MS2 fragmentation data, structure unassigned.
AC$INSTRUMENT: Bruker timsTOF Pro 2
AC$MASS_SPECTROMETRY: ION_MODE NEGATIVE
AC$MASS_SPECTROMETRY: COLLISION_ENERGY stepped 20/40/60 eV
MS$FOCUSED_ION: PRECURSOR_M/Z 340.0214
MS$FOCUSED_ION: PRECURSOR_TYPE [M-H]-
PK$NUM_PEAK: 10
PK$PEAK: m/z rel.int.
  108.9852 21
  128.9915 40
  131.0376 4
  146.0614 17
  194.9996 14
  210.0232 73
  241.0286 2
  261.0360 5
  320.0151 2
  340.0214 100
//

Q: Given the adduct [M-H]-, what is the neutral mass? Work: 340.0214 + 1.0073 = 341.0287 Da.
Accurate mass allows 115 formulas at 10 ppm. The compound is C15H13ClFNO3S (-0.6 ppm, 9 rings plus double bonds).
Fragment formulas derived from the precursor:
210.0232 C9H8NO3S-, loss of C6H4ClF
131.0376 C8H5NO-, loss of C7H7ClFO2S
128.9915 C6H3ClF-, loss of C9H9NO3S
108.9852 C6H2Cl-, loss of C9H10FNO3S
Cleaved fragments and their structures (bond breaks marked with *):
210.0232 *C(=O)Nc1cccc(CS(C)(=O)=O)c1
131.0376 *Cc1cccc(NC(*)=O)c1
128.9915 *c1ccc(Cl)cc1F
108.9852 *c1ccc(Cl)cc1*
Hit: 4-chloro-2-fluoro-N-[3-(methanesulfonylmethyl)phenyl]benzamide, C15H13ClFNO3S, CS(=O)(=O)Cc1cccc(NC(=O)c2ccc(Cl)cc2F)c1
